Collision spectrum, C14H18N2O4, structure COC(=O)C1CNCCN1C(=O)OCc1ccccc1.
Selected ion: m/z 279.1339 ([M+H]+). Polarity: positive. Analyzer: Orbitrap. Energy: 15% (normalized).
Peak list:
strong (>30%): 91.054 235.144
medium (5-30%): 143.081 175.123 279.134
weak (<5%): 219.113
